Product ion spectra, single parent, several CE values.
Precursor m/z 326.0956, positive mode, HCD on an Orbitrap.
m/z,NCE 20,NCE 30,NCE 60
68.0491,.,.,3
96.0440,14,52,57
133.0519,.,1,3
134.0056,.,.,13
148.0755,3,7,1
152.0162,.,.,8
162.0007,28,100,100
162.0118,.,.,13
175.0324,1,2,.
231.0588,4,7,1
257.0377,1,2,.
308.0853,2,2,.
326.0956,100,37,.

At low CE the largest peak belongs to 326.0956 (C17H16N3O2S+); by high CE, 162.0007 (C8H4NOS+) is largest.
Q: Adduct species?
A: [M+H]+
Q: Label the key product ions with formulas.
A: 162.0007 C8H4NOS+; 134.0056 C7H4NS+; 96.0440 C5H6NO+
Q: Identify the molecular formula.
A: C17H15N3O2S
Q: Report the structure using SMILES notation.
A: O=C(c1ccc2ncsc2c1)N1CC(COc2cccnc2)C1
